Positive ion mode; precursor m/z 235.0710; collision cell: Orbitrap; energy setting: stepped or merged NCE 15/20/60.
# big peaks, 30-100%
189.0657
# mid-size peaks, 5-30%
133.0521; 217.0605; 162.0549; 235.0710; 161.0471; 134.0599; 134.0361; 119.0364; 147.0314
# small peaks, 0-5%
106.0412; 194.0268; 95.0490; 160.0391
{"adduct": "[M+H]+", "neutral_losses": "H2O (water) to 217.0605, CH2O2 (formic acid (or H2O + CO)) to 189.0657", "formula": "C11H10N2O4", "smiles": "COc1ccc2cnn(CC(=O)O)c(=O)c2c1"}
